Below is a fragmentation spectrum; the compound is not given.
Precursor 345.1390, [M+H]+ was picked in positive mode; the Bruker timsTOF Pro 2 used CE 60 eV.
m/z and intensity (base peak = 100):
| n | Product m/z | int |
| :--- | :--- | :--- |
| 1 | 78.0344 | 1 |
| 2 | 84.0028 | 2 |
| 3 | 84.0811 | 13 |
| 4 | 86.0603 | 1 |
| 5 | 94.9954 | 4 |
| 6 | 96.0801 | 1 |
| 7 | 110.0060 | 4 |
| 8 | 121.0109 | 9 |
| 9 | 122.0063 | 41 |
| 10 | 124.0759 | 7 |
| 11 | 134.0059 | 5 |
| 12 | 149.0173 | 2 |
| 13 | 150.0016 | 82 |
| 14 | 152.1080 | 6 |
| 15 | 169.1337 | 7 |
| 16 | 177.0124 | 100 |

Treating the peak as [M+H]+ leaves a neutral of 345.1390 - 1.0073 = 344.1317 Da.
10 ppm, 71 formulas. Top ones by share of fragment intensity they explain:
C14H21FN4O3S -0.3 ppm, 100%
C15H25N2O3PS -1.8 ppm, 100%
C17H20N4O2S +3.0 ppm, 100%
C12H21ClN8S +5.5 ppm, 92%
Rather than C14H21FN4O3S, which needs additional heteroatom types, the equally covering C17H20N4O2S is selected (+3.0 ppm, RDBE 10).
Can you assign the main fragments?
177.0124 C8H5N2OS+, loss of C9H16N2O
169.1337 C9H17N2O+, loss of C8H4N2OS
152.1080 C9H14NO+, loss of C8H7N3OS
134.0059 C7H4NS+, loss of C10H17N3O2
124.0759 C7H10NO+, loss of C10H11N3OS
84.0811 C5H10N+, loss of C12H11N3O2S; tetrahydropyridinium (piperidine type)
Fragment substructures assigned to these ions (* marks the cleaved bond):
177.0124 *C(=O)c1c[nH]nc1-c1ccsc1
169.1337 *N1CCC(N2CCCC2=O)CC1
152.1080 *CCC(CC*)N1CCCC1=O
84.0811 *C1CCN(*)CC1
Identity: 1-{1-[3-(thiophen-3-yl)-1H-pyrazole-4-carbonyl]piperidin-4-yl}pyrrolidin-2-one, C17H20N4O2S, structure O=C(c1c[nH]nc1-c1ccsc1)N1CCC(N2CCCC2=O)CC1.
